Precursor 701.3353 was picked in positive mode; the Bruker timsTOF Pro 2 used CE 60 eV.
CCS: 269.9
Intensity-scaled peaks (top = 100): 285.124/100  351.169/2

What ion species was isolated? [2M+H]+
Molecular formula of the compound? C21H22N2O3
Index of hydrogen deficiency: 12
Suggested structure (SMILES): COc1cc(C)ccc1Oc1ccc(NC(=O)C2CC3C=CC2C3)cn1
